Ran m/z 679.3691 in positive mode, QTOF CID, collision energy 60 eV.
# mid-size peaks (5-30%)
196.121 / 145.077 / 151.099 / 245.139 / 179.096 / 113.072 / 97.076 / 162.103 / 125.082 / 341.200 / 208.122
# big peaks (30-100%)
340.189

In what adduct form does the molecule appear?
[2M+H]+
What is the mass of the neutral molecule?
339.1808
Anyone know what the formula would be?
C17H21N7O
Annotated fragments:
340.189 C17H22N7O+; 245.139 C13H17N4O+; 196.121 C8H14N5O+; 151.099 C7H11N4+; 145.077 C9H9N2+
From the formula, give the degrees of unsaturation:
11
In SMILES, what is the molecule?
Cc1nnc2n1CC(C(=O)NCCc1nc3ccccc3[nH]1)N(C)C2
